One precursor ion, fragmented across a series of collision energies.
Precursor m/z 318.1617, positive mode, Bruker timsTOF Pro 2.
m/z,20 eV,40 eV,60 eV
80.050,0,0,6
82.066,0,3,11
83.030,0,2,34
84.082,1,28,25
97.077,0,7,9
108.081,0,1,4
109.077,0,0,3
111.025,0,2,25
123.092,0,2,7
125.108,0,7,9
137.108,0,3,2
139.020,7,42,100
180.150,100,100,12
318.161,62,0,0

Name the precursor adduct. [M+H]+. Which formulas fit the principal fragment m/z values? 139.020 C7H4FO2+; 111.025 C6H4FO+; 84.082 C5H10N+; 83.030 C5H4F+; 82.066 C5H8N+. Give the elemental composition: C17H20FN3O2. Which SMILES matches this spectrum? CCn1cc(C2CCN(C(=O)c3ccc(F)cc3O)CC2)cn1. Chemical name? 2-[4-(1-ethyl-1H-pyrazol-4-yl)piperidine-1-carbonyl]-5-fluorophenol.
